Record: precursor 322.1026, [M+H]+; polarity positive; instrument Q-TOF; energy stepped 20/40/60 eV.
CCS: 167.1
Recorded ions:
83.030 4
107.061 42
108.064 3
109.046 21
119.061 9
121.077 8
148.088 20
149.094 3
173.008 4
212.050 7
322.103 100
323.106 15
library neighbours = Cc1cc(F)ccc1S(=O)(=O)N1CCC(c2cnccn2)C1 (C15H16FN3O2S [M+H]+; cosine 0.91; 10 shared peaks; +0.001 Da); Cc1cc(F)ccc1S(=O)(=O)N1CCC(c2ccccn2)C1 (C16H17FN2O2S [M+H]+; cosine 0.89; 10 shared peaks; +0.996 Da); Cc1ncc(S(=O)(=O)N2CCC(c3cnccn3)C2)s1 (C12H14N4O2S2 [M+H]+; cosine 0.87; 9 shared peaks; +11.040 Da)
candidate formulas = C8H16FN9S2 (-0.3 ppm), C15H16FN3O2S (+1.9 ppm), C9H19Cl2F2N5O (+5.8 ppm), C8H16F4N5O2P (-7.6 ppm); 60 CHNOPSFCl formulas within 10 ppm
formula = C15H16FN3O2S
groups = sulfonamide; benzene ring; pyrrolidine; pyrimidine; aryl fluoride
smiles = Cc1cc(F)ccc1S(=O)(=O)N1CCC(c2ncccn2)C1
